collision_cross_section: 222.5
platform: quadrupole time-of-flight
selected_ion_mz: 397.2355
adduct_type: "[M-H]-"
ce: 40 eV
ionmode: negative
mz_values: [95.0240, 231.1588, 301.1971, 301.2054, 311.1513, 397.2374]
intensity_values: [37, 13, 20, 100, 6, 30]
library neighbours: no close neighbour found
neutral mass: 398.2430
formula: C21H30N6O2
fragments: 301.2054 C17H25N4O-
rdbe: 10
smiles: CC(C)(C)c1cc(NC(=O)C2CCN(C(=O)C(C)C)CC2)n(-c2ncccn2)n1
